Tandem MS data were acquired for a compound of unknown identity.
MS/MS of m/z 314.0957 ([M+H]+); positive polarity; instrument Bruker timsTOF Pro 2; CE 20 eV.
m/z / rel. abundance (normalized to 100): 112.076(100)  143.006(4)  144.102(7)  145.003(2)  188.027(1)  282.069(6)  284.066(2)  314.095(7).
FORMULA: C15H17ClFNO3
SMILES: C1C(NC(=O)Cc2c(F)cccc2Cl)CCC1C(=O)OC
